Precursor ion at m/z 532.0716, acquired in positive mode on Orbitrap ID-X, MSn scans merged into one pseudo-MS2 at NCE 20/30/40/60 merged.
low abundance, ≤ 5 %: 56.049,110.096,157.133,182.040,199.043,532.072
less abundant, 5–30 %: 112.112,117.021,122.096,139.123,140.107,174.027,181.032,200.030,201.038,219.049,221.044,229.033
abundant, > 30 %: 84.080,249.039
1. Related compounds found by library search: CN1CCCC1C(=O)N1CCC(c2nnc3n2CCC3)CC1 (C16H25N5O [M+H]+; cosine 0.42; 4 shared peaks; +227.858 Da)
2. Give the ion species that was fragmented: [M+H]+
3. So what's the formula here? C21H21F3IN3O2
4. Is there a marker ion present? 84.080 = tetrahydropyridinium (piperidine type)
5. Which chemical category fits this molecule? Benzenoids > Benzene and substituted derivatives > Benzoic acids and derivatives
6. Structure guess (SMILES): O=C(c1ccc(F)c(F)c1Nc1ccc(I)cc1F)N1CC(O)(C2CCCCN2)C1
7. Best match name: Cobimetinib
